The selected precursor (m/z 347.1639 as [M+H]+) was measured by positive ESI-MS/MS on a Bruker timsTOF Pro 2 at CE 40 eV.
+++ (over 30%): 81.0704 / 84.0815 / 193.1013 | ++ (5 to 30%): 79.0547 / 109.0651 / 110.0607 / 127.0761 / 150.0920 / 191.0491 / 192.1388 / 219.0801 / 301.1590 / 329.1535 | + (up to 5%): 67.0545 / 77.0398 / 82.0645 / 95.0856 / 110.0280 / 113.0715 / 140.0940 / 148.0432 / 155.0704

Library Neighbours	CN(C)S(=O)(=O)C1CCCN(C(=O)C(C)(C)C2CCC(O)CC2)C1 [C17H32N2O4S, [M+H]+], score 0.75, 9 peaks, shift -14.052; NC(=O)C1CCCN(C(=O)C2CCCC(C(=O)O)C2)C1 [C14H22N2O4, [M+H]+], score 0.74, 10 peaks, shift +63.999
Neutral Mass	346.1562
Formula	C15H26N2O5S
Diagnostic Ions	84.0815 = tetrahydropyridinium (piperidine type)
Smiles	CN(C1CCN(C(=O)C2CCCC(C(=O)O)C2)CC1)S(C)(=O)=O
